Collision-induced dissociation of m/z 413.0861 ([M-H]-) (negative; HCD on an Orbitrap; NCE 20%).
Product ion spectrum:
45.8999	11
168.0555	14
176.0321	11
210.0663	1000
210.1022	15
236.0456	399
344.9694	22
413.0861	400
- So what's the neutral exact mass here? 414.0940
- Give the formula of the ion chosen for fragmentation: C20H12F3N4O3-
- Can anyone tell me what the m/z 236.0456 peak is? C13H6N3O2-
- Neutral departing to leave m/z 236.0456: C7H6F3NO
- Formula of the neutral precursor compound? C20H13F3N4O3
- Predicted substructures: amide; benzene ring; pyridine; trifluoromethyl
- Can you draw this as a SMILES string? O=C(Cc1nnc(-c2ccc3ncccc3c2)o1)Nc1ccc(OC(F)(F)F)cc1
